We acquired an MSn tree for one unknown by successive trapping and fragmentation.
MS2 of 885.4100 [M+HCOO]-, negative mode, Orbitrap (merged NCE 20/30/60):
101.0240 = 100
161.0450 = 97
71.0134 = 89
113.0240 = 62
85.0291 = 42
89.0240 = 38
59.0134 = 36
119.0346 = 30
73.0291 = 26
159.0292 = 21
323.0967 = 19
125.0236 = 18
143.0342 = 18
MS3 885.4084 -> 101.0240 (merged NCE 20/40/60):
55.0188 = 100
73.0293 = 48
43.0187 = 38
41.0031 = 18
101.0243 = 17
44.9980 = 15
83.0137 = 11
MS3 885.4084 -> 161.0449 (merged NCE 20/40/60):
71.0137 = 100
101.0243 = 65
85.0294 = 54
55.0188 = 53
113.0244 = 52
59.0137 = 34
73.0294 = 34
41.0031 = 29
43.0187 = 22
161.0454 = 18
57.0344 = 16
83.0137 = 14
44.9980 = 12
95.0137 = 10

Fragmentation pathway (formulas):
C43H65O19- -(C39H60O16)-> C4H5O3-
C43H65O19- -(C37H56O14)-> C6H9O5-
{"formula": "C42H64O17", "smiles": "COC1CC(OC2CCC3(C)C(CCC45CCC(C6=CC(=O)OC6)C(C)(CCC43)C5=O)C2)OC(C)C1OC1OC(COC2OC(CO)C(O)C(O)C2O)C(O)C(O)C1O"}
